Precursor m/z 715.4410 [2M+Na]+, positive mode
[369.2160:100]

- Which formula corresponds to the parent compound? C20H30N2O3
- Which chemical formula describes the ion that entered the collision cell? C40H60N4NaO6+
- Instrument: Bruker timsTOF Pro 2
- Energy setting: 60 eV
- Collision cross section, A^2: 273.7
